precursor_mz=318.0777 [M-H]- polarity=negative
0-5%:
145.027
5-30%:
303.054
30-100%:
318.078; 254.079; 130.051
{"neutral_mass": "319.0854", "formula": "C14H16F3NO2S", "fragments": "303.054 C13H12F3NO2S-, 254.079 C13H11F3NO-, 145.027 C7H4F3-", "smiles": "CS(=O)C1(CNC(=O)c2cccc(C(F)(F)F)c2)CCC1", "name": "N-[(1-methanesulfinylcyclobutyl)methyl]-3-(trifluoromethyl)benzamide", "instrument": "Bruker timsTOF Pro 2", "collision_energy": "20 eV", "ccs": "180.6"}
